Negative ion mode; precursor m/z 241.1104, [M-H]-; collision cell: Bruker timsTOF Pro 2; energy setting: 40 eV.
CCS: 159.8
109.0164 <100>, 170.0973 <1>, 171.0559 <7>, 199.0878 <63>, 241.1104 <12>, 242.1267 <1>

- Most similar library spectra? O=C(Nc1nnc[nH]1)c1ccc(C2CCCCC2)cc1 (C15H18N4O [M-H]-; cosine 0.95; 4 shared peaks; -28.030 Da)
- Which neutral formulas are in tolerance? C13H14N4O (+3.8 ppm), C8H20FN2O3P (-7.8 ppm), C12H18O5 (+9.3 ppm); 12 CHNOPSFCl formulas within 10 ppm
- Which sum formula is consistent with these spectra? C13H14N4O
- Write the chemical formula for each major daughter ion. 109.0164 C3HN4O-
- Predicted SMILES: c1c(C(=O)Nc2nnc[nH]2)ccc2c1CCCC2
